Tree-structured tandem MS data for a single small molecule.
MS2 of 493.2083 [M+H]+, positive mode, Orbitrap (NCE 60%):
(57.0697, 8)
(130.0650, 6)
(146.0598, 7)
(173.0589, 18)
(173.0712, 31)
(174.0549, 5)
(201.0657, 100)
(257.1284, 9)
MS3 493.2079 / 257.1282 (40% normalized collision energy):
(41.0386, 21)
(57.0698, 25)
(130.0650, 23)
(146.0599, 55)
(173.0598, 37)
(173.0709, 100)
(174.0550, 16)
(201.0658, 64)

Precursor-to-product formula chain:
C26H29N4O6+, minus C11H12N2O4 gives C15H17N2O2+
Question: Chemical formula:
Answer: C26H28N4O6
Question: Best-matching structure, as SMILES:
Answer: CCCCOc1ccc(-c2ccc(=O)n(Cc3nc(-c4cc(OC)c(OC)c(OC)c4)no3)n2)cc1
Question: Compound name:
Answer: 6-(4-BUTOXYPHENYL)-2-{[3-(3,4,5-TRIMETHOXYPHENYL)-1,2,4-OXADIAZOL-5-YL]METHYL}-2,3-DIHYDROPYRIDAZIN-3-ONE
